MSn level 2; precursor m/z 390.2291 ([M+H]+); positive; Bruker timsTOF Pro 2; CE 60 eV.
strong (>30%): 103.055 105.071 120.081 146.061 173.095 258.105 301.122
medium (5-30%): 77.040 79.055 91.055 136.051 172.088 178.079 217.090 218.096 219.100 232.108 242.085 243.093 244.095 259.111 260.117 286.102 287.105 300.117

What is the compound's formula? C23H27N5O
Which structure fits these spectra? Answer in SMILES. Cn1cc(-c2ccccc2)c(NC(=O)NCc2cccc(CN3CCCC3)c2)n1
